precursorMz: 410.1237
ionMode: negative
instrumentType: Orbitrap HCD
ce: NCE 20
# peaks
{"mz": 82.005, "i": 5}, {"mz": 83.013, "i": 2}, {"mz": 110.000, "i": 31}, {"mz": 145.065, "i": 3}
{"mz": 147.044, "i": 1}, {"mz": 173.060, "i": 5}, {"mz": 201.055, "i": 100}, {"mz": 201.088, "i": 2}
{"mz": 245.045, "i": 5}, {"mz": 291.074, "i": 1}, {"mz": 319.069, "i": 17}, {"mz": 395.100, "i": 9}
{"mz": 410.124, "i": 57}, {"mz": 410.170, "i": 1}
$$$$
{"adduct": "[M-H]-", "neutral_mass": "411.1318", "formula": "C22H21NO7", "fragments": "395.100 C21H17NO7-, 319.069 C15H13NO7-, 201.055 C12H9O3-, 173.060 C11H9O2-, 110.000 C5H2O3-, 82.005 C4H2O2-", "smiles": "COc1cc(NC(=O)c2cc(=O)c(OCc3ccccc3)co2)cc(OC)c1OC"}
